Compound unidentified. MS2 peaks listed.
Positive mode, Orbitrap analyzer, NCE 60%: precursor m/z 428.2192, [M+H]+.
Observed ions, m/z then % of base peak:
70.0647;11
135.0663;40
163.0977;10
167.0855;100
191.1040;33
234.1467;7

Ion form [M+H]+; neutral M computed as 428.2192 - 1.0073 = 427.2119.
Of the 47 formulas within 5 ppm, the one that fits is C24H25N7O (-0.3 ppm, RDBE 16).
Annotated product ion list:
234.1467 C10H16N7+, loss of C14H10O
191.1040 C8H11N6+, loss of C16H15NO
167.0855 C13H11+, loss of C11H15N7O
70.0647 C4H8N+, loss of C20H18N6O
Matched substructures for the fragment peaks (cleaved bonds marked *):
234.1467 *N1CCN(c2ncnc3c2nnn3CC)CC1
167.0855 *Cc1ccc(-c2ccccc2)cc1
In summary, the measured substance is CCn1nnc2c(N3CCN(C(=O)Cc4ccc(-c5ccccc5)cc4)CC3)ncnc21, of composition C24H25N7O.
